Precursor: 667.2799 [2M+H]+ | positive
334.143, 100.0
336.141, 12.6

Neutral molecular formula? C16H20ClN5O
Which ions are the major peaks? 334.143 C16H21ClN5O+
MS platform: Bruker timsTOF Pro 2
Energy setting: 20 eV
CCS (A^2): 248.2
